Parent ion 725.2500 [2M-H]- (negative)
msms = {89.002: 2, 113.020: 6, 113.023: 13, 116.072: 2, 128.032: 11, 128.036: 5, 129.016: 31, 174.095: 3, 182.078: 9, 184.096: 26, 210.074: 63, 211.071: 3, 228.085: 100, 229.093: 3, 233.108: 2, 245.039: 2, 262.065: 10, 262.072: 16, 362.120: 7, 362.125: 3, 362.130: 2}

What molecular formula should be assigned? C19H19F2NO4. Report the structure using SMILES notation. CC(CNC(=O)C(Oc1ccc(F)c(F)c1)c1ccccc1)CC(=O)O. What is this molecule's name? 4-[2-(3,4-difluorophenoxy)-2-phenylacetamido]-3-methylbutanoic acid. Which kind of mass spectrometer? Bruker timsTOF Pro 2. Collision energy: 60 eV. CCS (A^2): 258.0.
